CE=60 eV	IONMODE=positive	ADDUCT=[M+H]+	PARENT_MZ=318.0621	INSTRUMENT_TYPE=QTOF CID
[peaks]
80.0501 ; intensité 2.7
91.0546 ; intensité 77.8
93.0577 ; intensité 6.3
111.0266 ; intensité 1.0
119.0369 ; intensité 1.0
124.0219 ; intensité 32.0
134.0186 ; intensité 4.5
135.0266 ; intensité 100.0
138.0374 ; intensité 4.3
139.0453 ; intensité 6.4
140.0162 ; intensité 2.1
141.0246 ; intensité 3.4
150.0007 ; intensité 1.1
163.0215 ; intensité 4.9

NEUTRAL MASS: 317.0544
PRECURSOR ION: C16H16NO2S2+
DIAGNOSTIC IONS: 91.0546 = benzyl/tropylium
FORMULA: C16H15NO2S2
NAME: N-(4-methanesulfinylphenyl)-2,3-dihydro-1-benzothiophene-3-carboxamide
SMILES: CS(=O)c1ccc(NC(=O)C2CSc3ccccc32)cc1
